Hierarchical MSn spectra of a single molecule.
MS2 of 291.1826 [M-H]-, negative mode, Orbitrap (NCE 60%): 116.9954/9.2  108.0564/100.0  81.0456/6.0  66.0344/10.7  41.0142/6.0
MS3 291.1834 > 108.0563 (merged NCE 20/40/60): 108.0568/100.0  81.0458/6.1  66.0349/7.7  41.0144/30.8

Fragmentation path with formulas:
C15H23N4O2- -(C10H17NO2)-> C5H6N3-
1. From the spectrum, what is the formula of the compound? C15H24N4O2
2. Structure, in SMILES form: CC(Cn1cc(C2CC2)nn1)NC(=O)C1(C)CCCOC1
